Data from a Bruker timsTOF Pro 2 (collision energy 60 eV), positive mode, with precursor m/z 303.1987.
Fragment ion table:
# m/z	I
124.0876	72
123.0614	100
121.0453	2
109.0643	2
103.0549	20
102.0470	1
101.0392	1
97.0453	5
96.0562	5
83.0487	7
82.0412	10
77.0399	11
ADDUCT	[M+H]+
FORMULA	C17H23FN4
SMILES	Cc1ccc(F)c(CNC(C)(C)c2nnc3n2CCCC3)c1
